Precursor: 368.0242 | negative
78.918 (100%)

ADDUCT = [M+HCOO]-
FORMULA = C13H14BrN3O2
INSTRUMENT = Orbitrap ID-X
COLLISION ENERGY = 60% (normalized)
